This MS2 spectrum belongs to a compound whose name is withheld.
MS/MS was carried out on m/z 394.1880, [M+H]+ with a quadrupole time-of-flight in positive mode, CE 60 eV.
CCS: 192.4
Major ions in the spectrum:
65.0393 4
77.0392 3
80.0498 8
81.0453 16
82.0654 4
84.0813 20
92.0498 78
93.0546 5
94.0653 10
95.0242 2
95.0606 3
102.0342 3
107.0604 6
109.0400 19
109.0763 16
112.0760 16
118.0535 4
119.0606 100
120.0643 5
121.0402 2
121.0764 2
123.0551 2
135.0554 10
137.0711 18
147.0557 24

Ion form [M+H]+; neutral M computed as 394.1880 - 1.0073 = 393.1807.
Mass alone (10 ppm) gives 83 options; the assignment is C21H23N5O3, error +1.6 ppm, RDBE 13.
The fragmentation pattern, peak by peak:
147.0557 C8H7N2O+, loss of C13H17N3O2
137.0711 C7H9N2O+, loss of C14H15N3O2
119.0606 C7H7N2+, loss of C14H17N3O3
112.0760 C6H10NO+, loss of C15H14N4O2
109.0400 C5H5N2O+, loss of C16H19N3O2
92.0498 C6H6N+, loss of C15H18N4O3
84.0813 C5H10N+, loss of C16H14N4O3; tetrahydropyridinium (piperidine type)
Pieces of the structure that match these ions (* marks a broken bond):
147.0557 *c1nc(-c2ccccc2)no1
137.0711 *c1c[nH]nc1C1CCOC1
112.0760 *C(=O)N1CCC(*)CC1
84.0813 *C1CCN(*)CC1
We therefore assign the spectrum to O=C(c1c[nH]nc1C1CCOC1)N1CCC(c2nc(-c3ccccc3)no2)CC1, a compound of formula C21H23N5O3.
